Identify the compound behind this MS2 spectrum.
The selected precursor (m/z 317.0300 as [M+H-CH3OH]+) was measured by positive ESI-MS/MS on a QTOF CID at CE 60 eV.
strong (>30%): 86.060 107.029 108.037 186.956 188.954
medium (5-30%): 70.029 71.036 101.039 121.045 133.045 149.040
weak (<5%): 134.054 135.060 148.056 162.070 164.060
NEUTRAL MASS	348.0485
PRECURSOR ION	C12H15BrFN2O2+
FRAGMENTS	186.956 C7H5BrF+; 108.037 C7H5F+; 107.029 C7H4F+; 86.060 C4H8NO+; 71.036 C3H5NO+; 70.029 C3H4NO+
FORMULA	C13H18BrFN2O3
RDBE	5
GROUPS	amide, methoxy, tertiary amine, benzene ring, aryl fluoride, aryl bromide
SMILES	COC(CN(CC(N)=O)Cc1cc(Br)ccc1F)OC
